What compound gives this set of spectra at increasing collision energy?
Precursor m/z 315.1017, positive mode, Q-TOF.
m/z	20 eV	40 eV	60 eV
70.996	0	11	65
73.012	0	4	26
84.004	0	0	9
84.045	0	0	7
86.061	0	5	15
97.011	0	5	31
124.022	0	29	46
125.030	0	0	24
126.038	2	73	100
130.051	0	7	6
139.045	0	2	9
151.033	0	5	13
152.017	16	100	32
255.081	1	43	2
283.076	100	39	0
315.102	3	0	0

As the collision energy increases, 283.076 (C12H15N2O4S+) gives way to 126.038 (C6H8NS+) as the dominant ion.
adduct: [M+H]+
formula: C13H18N2O5S
name: 4-[2-(1-methoxyethyl)-4-methyl-1,3-thiazole-5-carbonyl]morpholine-2-carboxylic acid
smiles: C(=O)(O)C1CN(C(=O)c2sc(C(C)OC)nc2C)CCO1
